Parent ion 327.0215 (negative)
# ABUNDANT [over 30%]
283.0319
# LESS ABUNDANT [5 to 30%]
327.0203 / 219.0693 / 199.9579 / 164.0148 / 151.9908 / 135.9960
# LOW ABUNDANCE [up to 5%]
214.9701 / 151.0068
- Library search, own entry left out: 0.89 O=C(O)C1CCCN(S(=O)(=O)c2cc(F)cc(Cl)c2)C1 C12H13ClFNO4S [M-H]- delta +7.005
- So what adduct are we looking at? [M-H]-
- Exact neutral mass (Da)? 328.0285
- Candidate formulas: C13H13ClN2O4S (+1.0 ppm), C12H5FN8OS (-1.0 ppm), C10H15F2N2O2PS2 (+2.2 ppm), C10H14ClFN2O5S (-2.5 ppm), C10H17Cl2F3O2S (+2.9 ppm); 112 CHNOPSFCl formulas within 10 ppm
- So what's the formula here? C13H13ClN2O4S
- Annotation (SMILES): CC1CN(S(=O)(=O)c2ccc(C#N)c(Cl)c2)CC1C(=O)O
- State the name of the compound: rac-(3R,4R)-1-(3-chloro-4-cyanobenzenesulfonyl)-4-methylpyrrolidine-3-carboxylic acid
- Instrument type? Bruker timsTOF Pro 2
- Energy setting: stepped 20/40/60 eV
- Collision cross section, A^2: 168.5
